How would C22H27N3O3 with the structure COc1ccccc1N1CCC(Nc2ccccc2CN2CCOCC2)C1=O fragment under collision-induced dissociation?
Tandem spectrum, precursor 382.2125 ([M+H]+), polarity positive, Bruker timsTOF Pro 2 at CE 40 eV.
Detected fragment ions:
121.053;10
132.082;56
136.076;100
144.082;54
150.092;12
160.077;14
188.071;9
295.145;69
CCS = 188.6
